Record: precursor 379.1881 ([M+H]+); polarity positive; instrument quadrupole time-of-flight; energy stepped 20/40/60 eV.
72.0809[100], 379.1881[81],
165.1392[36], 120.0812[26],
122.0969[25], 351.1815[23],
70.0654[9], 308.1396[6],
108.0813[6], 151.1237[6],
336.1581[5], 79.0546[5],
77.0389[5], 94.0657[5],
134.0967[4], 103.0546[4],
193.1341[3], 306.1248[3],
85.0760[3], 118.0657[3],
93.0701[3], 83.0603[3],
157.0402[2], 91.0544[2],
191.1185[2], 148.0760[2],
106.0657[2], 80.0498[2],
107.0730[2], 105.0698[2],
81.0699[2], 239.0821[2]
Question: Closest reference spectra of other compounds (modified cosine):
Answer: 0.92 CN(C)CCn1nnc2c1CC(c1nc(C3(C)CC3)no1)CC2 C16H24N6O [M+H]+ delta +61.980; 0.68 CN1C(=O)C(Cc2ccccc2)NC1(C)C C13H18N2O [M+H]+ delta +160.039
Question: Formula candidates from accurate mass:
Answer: C20H22N6O2 (+1.1 ppm), C11H28ClFN6O5 (+3.8 ppm), C16H28ClFN4O3 (-6.8 ppm), C21H31O2PS (+6.8 ppm), C14H27ClN6O4 (+6.9 ppm); 83 CHNOPSFCl formulas within 10 ppm
Question: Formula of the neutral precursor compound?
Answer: C20H22N6O2
Question: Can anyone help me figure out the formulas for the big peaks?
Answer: 77.0389 C6H5+; 72.0809 C4H10N+; 70.0654 C4H8N+
Question: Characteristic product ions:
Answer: 77.0389 = phenyl
Question: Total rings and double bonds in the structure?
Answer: 13
Question: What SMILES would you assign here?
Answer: CN(C)CCn1nnc2c1CC(c1nc(-c3cc4ccccc4o3)no1)CC2
